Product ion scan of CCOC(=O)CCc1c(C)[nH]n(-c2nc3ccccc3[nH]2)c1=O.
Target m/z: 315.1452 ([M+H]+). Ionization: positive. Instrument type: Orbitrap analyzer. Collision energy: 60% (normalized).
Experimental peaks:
68.0493 3
96.0442 4 C5H6NO+
132.0554 22
158.0710 20
160.0503 9
182.0711 3
210.0660 12 C12H8N3O+
227.0925 100 C12H11N4O+
